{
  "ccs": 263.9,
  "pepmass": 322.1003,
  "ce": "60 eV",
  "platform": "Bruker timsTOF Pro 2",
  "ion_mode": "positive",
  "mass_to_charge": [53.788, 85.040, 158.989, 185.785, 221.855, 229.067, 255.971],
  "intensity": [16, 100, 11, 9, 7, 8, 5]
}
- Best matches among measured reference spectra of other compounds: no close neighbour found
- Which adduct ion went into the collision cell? [M+H]+
- Candidate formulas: C10H19N5O3S2 (+0.3 ppm), C15H13F2N3O3 (+1.6 ppm), C10H22ClFNO5P (+6.9 ppm), C13H13ClFN7 (+7.9 ppm); 63 CHNOPSFCl formulas within 10 ppm
- What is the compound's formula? C15H13F2N3O3
- What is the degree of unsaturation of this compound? 10
- What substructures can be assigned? carboxylic acid; amide; benzene ring; pyrazole; aryl fluoride
- Enter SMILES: O=C(O)Cn1cc(NC(=O)C2CC2c2ccc(F)c(F)c2)cn1
- Compound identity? 2-{4-[2-(3,4-difluorophenyl)cyclopropaneamido]-1H-pyrazol-1-yl}acetic acid
